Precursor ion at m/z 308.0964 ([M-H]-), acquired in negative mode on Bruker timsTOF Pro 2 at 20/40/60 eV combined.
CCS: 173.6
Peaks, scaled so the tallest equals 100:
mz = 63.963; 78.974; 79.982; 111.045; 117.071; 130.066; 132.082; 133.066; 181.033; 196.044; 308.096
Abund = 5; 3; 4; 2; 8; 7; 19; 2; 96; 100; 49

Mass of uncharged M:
309.1035
Write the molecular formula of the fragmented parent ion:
C15H18NO4S-
Dominant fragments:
196.044 C9H10NO2S-; 181.033 C9H9O2S-; 117.071 C9H9-; 79.982 H2NO2S-; 63.963 O2S-
Interpret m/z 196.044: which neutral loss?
C6H8O2
Formula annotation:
C15H19NO4S
Compound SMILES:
CC(NS(=O)(=O)c1ccc2c(c1)CCC2)(C(=O)O)C1CC1
Exam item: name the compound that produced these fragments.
2-cyclopropyl-2-(2,3-dihydro-1H-indene-5-sulfonamido)propanoic acid
